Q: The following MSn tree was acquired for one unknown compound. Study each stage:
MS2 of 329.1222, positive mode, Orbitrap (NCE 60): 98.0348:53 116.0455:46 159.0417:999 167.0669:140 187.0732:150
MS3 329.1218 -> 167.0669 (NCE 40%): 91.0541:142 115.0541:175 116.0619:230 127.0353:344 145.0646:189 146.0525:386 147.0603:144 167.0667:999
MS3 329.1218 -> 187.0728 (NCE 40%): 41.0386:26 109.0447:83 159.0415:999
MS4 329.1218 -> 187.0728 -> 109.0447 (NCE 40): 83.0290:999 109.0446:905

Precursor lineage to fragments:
C14H16F3N4O2+ -(C4H7FN4O2)-> C10H9F2+
C14H16F3N4O2+ -(C4H6N4O2)-> C10H10F3+ -(C3H4F2)-> C7H6F+
1. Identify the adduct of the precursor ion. [M+H]+
2. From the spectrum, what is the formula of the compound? C14H15F3N4O2
3. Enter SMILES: CC(C)(C(=O)NCc1n[nH]c(=O)[nH]1)c1cccc(C(F)(F)F)c1
